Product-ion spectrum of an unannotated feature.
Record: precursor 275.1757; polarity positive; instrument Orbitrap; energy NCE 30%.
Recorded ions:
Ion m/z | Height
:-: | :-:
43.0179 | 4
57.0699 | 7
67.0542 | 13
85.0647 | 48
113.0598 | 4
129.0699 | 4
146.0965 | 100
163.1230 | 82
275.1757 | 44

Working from [M+H]+: M = 275.1757 - 1.0073 = 274.1684 Da.
Considering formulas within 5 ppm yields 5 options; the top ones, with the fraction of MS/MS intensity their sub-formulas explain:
C16H22N2O2 +1.1 ppm, 100%
C13H23FN2O3 -3.1 ppm, 29%
C14H27O3P -5.0 ppm, 29%
m/z 146.0965 -> C10H12N+ (from C16H22N2O2); no match within C14H27O3P.
C16H22N2O2 explains the most fragment signal, so it is taken as the formula (+1.1 ppm, 7 rings plus double bonds).
Fragment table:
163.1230 C10H15N2+, loss of C6H8O2
146.0965 C10H12N+, loss of C6H11NO2
129.0699 C10H9+, loss of C6H14N2O2
113.0598 C6H9O2+, loss of C10H14N2
85.0647 C5H9O+, loss of C11H14N2O
67.0542 C5H7+, loss of C11H16N2O2
57.0699 C4H9+, loss of C12H14N2O2; butyl cation
43.0179 C2H3O+, loss of C14H20N2O
Note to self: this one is NC1CN(C(=O)C2CCOCC2)CC1c1ccccc1, C16H22N2O2.
